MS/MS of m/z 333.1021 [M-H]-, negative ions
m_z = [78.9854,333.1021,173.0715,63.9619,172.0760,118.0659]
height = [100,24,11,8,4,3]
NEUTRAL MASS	334.1100
FORMULA	C15H18N4O3S
FRAGMENTS	78.9854 CH3O2S-, 63.9619 O2S-
GROUPS	amide; sulfone; benzene ring; pyrrolidine
NAME	1-(3-methanesulfonylpyrrolidin-1-yl)-2-(4-phenyl-1H-1,2,3-triazol-1-yl)ethan-1-one
SMILES	CS(=O)(=O)C1CCN(C(=O)Cn2cc(-c3ccccc3)nn2)C1
INSTRUMENT	Orbitrap ID-X
COLLISION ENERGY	15% (normalized)
